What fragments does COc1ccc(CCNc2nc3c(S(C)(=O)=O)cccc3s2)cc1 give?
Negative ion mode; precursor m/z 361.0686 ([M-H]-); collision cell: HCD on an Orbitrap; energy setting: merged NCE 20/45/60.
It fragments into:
mz = { 361.068,271.992,240.002,226.995,224.979,149.017,119.050,78.985 };
relInt = { 100,9,11,19,4,8,5,5 };
ion = ["C17H17N2O3S2-","","C9H8N2O2S2-","C8H7N2O2S2-","C8H5N2O2S2-","C7H5N2S-","C8H7O-","CH3O2S-"]
